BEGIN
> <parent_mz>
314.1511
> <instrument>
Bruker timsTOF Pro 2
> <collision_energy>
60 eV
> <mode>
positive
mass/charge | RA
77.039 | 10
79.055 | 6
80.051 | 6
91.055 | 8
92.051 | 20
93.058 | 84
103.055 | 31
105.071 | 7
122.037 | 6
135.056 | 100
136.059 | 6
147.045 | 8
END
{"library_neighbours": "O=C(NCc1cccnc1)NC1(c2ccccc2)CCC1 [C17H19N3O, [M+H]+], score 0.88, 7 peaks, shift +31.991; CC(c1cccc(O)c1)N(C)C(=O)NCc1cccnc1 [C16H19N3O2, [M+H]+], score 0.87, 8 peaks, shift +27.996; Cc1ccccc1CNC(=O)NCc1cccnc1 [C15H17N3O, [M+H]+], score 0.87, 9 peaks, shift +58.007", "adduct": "[M+H]+", "formula": "C17H19N3O3", "smiles": "COc1cccc2c1OCC(NC(=O)NCc1cccnc1)C2", "name": "3-(8-methoxy-3,4-dihydro-2H-1-benzopyran-3-yl)-1-[(pyridin-3-yl)methyl]urea"}
